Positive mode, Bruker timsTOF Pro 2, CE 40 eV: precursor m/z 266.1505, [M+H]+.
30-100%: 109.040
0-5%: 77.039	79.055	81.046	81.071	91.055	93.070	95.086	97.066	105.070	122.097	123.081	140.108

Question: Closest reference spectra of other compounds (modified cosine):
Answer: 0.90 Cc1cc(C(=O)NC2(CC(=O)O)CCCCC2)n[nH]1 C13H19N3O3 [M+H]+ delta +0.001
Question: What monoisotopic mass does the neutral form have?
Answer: 265.1426
Question: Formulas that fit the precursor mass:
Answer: C10H20FN3O4 (-2.1 ppm), C13H19N3O3 (+2.2 ppm), C12H24ClNO3 (-4.7 ppm); 10 CHNOPSFCl formulas within 10 ppm
Question: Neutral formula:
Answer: C13H19N3O3
Question: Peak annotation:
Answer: 109.040 C5H5N2O+; 77.039 C6H5+
Question: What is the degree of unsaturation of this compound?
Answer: 6
Question: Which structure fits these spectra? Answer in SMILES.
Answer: Cc1c[nH]nc1C(=O)NC1CC(O)C12CCOCC2
